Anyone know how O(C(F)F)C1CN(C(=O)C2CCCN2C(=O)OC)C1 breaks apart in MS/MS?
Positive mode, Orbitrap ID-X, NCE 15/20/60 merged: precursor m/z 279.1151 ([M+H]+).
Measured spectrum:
Big peaks, 30-100%: 128.071 [C6H10NO2+]
Mid-size peaks, 5-30%: 42.034 [C2H4N+] / 56.013 [C2H2NO+] / 82.065 [C5H8N+] / 84.080 [C5H10N+] / 219.094 [C9H13F2N2O2+] / 247.089 [C10H13F2N2O3+] / 279.116 [C11H17F2N2O4+]
